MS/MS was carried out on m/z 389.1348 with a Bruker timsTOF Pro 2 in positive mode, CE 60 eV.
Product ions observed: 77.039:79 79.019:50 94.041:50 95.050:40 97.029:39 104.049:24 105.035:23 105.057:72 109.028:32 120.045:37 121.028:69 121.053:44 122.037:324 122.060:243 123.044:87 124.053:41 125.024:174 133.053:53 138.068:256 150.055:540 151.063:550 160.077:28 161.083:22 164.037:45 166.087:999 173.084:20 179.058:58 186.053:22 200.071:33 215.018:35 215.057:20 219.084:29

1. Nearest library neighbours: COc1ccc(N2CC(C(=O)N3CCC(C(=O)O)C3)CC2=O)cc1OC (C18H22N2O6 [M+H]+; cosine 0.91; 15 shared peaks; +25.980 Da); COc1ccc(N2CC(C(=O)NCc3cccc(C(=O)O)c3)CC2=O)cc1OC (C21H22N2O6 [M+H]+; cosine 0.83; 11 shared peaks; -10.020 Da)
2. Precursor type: [M+H]+
3. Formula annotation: C19H20N2O7
4. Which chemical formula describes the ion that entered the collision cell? C19H21N2O7+
5. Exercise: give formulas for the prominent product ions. 166.087 C9H12NO2+; 151.063 C8H9NO2+; 150.055 C8H8NO2+
6. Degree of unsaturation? 11
7. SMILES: COc1ccc(N2CC(C(=O)NCc3ccc(C(=O)O)o3)CC2=O)cc1OC
8. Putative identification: 5-({[1-(3,4-dimethoxyphenyl)-5-oxopyrrolidin-3-yl]formamido}methyl)furan-2-carboxylic acid
